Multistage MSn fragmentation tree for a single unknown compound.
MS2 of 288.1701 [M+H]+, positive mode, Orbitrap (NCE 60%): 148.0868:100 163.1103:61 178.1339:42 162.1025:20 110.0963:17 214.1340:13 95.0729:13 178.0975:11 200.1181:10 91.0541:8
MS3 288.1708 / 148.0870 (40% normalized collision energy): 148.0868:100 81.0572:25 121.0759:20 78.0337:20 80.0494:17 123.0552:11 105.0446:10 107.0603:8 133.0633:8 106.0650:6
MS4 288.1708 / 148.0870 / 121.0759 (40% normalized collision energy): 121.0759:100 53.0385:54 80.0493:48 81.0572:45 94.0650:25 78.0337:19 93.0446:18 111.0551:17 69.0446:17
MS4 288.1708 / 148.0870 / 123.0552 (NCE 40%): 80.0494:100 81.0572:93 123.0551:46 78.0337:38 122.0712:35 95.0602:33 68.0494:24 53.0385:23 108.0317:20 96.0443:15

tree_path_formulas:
C16H22N3O2+, minus C8H12O2 gives C8H10N3+, minus CHN gives C7H9N2+
{"formula": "C16H21N3O2", "smiles": "CC(C)(C)c1ccnc(N2CCOC(c3ccco3)C2)n1"}
